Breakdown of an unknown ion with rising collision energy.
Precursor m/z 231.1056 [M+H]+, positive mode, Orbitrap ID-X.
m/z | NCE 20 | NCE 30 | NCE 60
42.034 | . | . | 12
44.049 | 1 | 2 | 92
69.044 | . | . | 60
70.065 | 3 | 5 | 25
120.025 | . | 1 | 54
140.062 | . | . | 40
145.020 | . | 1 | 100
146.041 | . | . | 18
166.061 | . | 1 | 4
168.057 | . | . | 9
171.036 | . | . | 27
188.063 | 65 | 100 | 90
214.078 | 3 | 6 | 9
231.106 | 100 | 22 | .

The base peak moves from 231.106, C9H13F2N4O+, at the lowest energy to 145.020, C5H3F2N2O+, at the highest.
- What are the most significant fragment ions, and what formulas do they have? 188.063 C7H8F2N3O+, 171.036 C7H5F2N2O+, 145.020 C5H3F2N2O+, 140.062 C6H7FN3+, 70.065 C4H8N+, 69.044 C3H5N2+, 44.049 C2H6N+, 42.034 C2H4N+
- Elemental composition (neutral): C9H12F2N4O
- In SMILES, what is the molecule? O=c1cc(C(F)F)[nH]c(N2CCNCC2)n1
